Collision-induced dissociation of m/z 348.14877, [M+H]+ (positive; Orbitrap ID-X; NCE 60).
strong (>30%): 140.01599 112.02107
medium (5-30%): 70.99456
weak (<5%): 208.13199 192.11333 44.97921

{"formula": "C16H21N5O2S", "smiles": "Cc1cc(CNC(=O)c2sc(C)nc2C)nc(N2CCOCC2)n1"}
